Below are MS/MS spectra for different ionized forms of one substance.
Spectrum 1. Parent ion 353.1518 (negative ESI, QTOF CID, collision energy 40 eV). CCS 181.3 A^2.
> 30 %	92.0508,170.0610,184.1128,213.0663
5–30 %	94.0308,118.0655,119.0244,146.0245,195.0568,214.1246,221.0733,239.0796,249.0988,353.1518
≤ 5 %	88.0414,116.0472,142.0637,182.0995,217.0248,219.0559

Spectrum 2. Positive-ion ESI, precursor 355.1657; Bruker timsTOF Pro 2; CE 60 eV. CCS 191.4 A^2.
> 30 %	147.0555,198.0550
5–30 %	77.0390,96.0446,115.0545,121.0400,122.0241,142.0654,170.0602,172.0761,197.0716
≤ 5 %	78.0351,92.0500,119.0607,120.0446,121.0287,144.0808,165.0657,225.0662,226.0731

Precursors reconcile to 354.1591 from 353.1518 as [M-H]-; 354.1584 from 355.1657 as [M+H]+.
Deduce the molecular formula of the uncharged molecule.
C20H22N2O4
Top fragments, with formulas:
from the [M-H]- precursor, 213.0663 C12H9N2O2-; 170.0610 C11H8NO-; 118.0655 C8H8N-; 94.0308 C5H4NO-; 92.0508 C6H6N-
Structure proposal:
n1ccc(Oc2ccccc2)c(C(=O)NC2CC(O)C23CCOCC3)c1
Identified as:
N-[(1R,3R)-3-hydroxy-7-oxaspiro[3.5]nonan-1-yl]-4-phenoxypyridine-3-carboxamide
